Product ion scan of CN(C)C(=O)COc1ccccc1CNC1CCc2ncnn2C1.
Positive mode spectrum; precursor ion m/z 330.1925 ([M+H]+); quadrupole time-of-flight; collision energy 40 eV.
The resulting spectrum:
strong (>30%): 86.0612 [C4H8NO+] 91.0554 [C7H7+] 121.0657 [C8H9O+] 164.1078 [C10H14NO+]
medium (5-30%): 93.0706 [C7H9+] 192.1025 [C11H14NO2+]
weak (<5%): 136.1129 [C9H14N+]
CCS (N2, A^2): 172.6
